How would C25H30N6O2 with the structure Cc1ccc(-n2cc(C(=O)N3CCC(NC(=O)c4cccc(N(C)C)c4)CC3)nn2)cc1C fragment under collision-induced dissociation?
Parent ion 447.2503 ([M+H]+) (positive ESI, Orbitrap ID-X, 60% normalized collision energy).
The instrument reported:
174.0913 999 C11H12NO+
172.0757 344 C11H10NO+
159.0677 84 C10H9NO+
148.0755 641 C9H10NO+
144.0807 65 C10H10N+
138.0912 202
121.0884 140 C8H11N+
120.0806 681 C8H10N+
106.0649 50 C7H8N+
84.0806 253 C5H10N+
82.0649 399 C5H8N+
79.0540 82 C6H7+
